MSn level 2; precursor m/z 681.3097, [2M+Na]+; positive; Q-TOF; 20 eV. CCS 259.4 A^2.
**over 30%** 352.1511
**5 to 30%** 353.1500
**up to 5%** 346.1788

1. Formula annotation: C15H19N7O2
2. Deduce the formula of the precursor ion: C30H38N14NaO4+
